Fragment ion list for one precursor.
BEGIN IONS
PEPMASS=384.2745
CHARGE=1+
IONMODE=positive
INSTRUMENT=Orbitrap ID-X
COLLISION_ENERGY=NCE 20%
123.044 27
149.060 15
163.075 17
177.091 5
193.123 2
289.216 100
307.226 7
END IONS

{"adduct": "[M+NH4]+", "neutral_mass": "366.2406", "formula": "C21H34O5", "groups": "ester, phenol, alcohol, benzene ring, long alkyl chain", "smiles": "CC(=O)OC(CCCCCCCCCC(C)O)Cc1cc(O)cc(O)c1"}
